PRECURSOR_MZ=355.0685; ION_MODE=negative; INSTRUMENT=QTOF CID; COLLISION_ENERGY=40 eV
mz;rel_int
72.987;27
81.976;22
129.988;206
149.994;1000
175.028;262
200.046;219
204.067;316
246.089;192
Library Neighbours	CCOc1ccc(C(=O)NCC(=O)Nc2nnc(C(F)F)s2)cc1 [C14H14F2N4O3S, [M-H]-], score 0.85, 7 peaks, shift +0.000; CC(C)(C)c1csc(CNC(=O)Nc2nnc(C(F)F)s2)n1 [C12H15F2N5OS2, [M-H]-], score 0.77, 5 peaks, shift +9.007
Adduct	[M-H]-
Neutral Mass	356.0755
Candidate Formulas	C14H14F2N4O3S (+0.9 ppm), C16H15ClF6 (-2.4 ppm), C15H21N2O2PS2 (-6.8 ppm), C11H18FN2O8P (-7.6 ppm), C11H18F2N4O3S2 (-8.6 ppm); 133 CHNOPSFCl formulas within 10 ppm
Formula	C14H14F2N4O3S
Rdbe	9
Smiles	N(CC(=O)Nc1nnc(C(F)F)s1)C(=O)c1ccccc1OCC
Name	N-[5-(difluoromethyl)-1,3,4-thiadiazol-2-yl]-2-[(2-ethoxyphenyl)formamido]acetamide
